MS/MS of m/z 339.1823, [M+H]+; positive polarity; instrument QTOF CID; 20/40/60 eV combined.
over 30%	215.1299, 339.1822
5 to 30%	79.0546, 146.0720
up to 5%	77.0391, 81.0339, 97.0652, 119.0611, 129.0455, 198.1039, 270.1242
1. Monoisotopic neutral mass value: 338.1743
2. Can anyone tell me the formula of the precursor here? C19H23N4O2+
3. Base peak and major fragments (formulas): 215.1299 C12H15N4+; 146.0720 C8H8N3+; 81.0339 C5H5O+; 79.0546 C6H7+; 77.0391 C6H5+
4. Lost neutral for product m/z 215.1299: C7H8O2
5. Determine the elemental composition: C19H22N4O2
6. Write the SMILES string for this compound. O=C(Nc1nc2ccccc2nc1N1CCCC1)C1CC2CCC1O2
